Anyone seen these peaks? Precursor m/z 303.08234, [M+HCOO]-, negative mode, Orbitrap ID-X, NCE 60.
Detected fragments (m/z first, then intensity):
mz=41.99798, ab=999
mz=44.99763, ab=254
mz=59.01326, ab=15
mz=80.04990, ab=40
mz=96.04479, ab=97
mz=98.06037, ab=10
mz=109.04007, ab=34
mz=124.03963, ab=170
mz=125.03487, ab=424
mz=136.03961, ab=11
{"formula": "C10H14N2O6", "fragments": "125.03487 C5H5N2O2-, 124.03963 C6H6NO2-, 109.04007 C5H5N2O-, 41.99798 CNO-", "diagnostic_ions": "41.99798 = cyanate", "rdbe": "5", "class": "Pyrimidine nucleosides", "np_class": "Carbohydrates; Nucleosides; Pyrimidine nucleos(t)ides", "smiles": "Cc1cn(C2OC(CO)C(O)C2O)c(=O)[nH]c1=O", "name": "5-Methyluridine", "reported_from": "Ctenodiscus crispatus"}
